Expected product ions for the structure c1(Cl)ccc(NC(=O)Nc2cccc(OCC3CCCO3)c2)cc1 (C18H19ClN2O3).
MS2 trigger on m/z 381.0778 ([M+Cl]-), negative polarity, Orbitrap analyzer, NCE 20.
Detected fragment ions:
(126.0109 100)
(192.1026 10) [C11H14NO2-]
(345.1010 95) [C18H18ClN2O3-]
(381.0783 10)
